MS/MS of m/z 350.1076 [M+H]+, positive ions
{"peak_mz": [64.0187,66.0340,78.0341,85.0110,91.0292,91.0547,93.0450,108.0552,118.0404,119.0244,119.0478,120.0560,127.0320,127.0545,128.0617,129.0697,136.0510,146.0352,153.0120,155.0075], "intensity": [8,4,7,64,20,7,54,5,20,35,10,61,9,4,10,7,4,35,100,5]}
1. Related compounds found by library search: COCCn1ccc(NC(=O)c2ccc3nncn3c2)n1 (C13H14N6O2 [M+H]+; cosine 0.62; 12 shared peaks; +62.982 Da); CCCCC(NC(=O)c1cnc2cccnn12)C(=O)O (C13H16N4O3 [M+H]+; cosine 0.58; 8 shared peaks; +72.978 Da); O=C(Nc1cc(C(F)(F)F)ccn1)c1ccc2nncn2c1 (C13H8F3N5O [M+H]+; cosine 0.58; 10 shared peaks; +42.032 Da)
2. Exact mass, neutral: 349.0997
3. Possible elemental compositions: C18H15N5OS (+1.7 ppm), C8H19ClF2N7O2P (+2.5 ppm), C12H22F3NO3S2 (+2.9 ppm), C9H21ClFN5O4S (+4.7 ppm); 85 CHNOPSFCl formulas within 10 ppm
4. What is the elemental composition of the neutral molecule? C18H15N5OS
5. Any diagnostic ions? 91.0547 = benzyl/tropylium
6. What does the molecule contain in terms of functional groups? amide; benzene ring; pyridine; thiazole
7. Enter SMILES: c1(NC(=O)c2ccc3nncn3c2)nc(Cc2ccccc2)c(C)s1
8. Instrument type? Bruker timsTOF Pro 2
9. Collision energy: 60 eV
10. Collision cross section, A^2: 189.6
